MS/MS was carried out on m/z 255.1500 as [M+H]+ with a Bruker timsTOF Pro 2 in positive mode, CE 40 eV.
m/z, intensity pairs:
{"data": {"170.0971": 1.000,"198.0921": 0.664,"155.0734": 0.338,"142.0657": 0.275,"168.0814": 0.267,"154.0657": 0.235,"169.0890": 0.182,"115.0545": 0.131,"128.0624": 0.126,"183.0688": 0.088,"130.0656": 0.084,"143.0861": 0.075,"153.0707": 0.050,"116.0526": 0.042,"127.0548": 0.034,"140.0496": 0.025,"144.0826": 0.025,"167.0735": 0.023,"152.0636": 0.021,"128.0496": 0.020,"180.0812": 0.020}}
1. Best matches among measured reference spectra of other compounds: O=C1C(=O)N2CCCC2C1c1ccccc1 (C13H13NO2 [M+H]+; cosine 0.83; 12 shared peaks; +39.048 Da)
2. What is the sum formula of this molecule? C16H18N2O
3. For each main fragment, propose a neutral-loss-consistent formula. 198.0921 C13H12NO+, 170.0971 C12H12N+, 168.0814 C12H10N+, 155.0734 C11H9N+, 142.0657 C10H8N+
4. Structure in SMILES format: CCc1nc2ccccc2c(C)c1C(=O)NC1CC1
